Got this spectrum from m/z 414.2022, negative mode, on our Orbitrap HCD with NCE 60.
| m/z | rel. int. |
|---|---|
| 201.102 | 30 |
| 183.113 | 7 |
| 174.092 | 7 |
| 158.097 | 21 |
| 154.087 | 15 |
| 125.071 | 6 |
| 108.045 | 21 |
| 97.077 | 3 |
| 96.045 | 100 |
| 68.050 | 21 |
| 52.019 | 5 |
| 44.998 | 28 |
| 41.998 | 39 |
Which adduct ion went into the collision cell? [M+HCOO]-. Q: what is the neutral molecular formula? C21H27N3O3. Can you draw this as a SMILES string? c1ccc(CC)c2[nH]cc(CC(=O)N3CCC4(CC3)NC(=O)C(CC)O4)c12.
